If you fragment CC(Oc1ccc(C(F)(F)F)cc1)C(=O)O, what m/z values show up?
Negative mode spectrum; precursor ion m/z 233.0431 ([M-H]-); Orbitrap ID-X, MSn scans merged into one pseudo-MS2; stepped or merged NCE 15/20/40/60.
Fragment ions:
73.0082 25 C6H-
93.0145 4
101.0032 2 C7HO-
121.0093 17 C7H2FO-
141.0155 7 C7H3F2O-
161.0215 100 C7H4F3O-
